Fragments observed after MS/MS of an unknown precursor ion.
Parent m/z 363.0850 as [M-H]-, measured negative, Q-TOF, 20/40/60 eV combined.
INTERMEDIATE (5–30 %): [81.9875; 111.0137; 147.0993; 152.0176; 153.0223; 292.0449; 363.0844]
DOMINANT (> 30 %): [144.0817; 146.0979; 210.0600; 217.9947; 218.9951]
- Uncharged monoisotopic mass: 364.0915
- Which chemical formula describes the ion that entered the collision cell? C17H19N2O3S2-
- Provide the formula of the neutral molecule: C17H20N2O3S2
- Deduced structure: CCc1cccc2c1N(S(=O)(=O)c1ccc(CNC(C)=O)s1)CC2
- Compound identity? N-({5-[(7-ethyl-2,3-dihydro-1H-indol-1-yl)sulfonyl]thiophen-2-yl}methyl)acetamide
